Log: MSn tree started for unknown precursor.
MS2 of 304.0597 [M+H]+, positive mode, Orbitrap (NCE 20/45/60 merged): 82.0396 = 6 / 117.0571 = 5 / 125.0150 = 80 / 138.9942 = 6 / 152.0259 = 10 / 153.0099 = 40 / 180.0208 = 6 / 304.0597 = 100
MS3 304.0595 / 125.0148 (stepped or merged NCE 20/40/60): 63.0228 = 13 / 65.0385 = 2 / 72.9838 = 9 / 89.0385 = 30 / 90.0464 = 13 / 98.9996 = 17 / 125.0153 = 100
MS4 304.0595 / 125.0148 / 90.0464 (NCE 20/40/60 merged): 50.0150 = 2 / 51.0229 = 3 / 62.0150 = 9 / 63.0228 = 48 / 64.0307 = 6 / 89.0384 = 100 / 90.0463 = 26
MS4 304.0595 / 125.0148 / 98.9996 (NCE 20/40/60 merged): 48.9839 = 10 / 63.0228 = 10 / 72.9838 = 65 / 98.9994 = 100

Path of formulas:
C13H11ClN5O2+, minus C6H5N5O2 gives C7H6Cl+, minus Cl gives C7H6+
C13H11ClN5O2+, minus C6H5N5O2 gives C7H6Cl+, minus C2H2 gives C5H4Cl+
1. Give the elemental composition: C13H10ClN5O2
2. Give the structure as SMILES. Cn1nnc2c(=O)n(CC(=O)c3ccc(Cl)cc3)cnc21
